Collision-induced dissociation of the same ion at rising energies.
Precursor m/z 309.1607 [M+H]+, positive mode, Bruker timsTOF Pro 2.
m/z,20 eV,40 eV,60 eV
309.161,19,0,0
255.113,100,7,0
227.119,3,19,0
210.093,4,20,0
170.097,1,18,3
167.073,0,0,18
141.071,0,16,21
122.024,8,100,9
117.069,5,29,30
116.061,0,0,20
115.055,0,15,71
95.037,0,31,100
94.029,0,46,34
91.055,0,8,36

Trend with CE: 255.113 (C15H15N2O2+) dominant early, 95.037 (C5H5NO+) dominant late.
Formula: C19H20N2O2
Smiles: O=C(NCC1Cc2ccccc21)c1ccnc(OC2CCC2)c1
